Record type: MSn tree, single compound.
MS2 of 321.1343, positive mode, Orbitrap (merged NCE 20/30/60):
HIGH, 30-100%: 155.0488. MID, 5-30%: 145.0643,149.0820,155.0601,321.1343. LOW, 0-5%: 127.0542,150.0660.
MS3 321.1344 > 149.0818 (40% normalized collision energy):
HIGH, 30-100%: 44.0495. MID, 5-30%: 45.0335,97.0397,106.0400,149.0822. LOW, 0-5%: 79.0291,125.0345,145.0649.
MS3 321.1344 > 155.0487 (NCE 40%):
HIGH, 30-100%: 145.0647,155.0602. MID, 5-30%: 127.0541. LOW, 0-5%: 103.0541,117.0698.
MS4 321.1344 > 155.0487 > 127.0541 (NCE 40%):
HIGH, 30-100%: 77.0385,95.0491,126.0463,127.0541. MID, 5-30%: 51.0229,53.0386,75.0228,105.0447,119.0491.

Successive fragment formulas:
C18H17N4O2+ -(C11H8O2)-> C7H9N4+
C18H17N4O2+ -(C7H10N4O)-> C11H7O+ -(CO)-> C10H7+
The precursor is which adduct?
[M+H]+
Elemental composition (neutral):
C18H16N4O2
Tentative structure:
O=C(NCCNC(=O)c1cnccn1)c1ccc2ccccc2c1
